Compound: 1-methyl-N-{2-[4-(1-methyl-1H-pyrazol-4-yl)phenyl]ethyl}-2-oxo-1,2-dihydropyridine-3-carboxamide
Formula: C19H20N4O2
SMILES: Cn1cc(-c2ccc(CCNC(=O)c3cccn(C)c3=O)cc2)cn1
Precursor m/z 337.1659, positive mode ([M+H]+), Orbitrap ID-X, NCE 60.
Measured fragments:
185.107 / 19% <C12H13N2+>; 170.083 / 2% <C11H10N2+>; 158.096 / 4%; 155.060 / 2% <C10H7N2+>; 154.049 / 100%; 144.080 / 10%; 143.072 / 5%; 136.039 / 20% <C7H6NO2+>; 130.065 / 3% <C9H8N+>; 117.069 / 3%; 108.044 / 3% <C6H6NO+>; 96.044 / 5% <C5H6NO+>; 80.049 / 6% <C5H6N+>
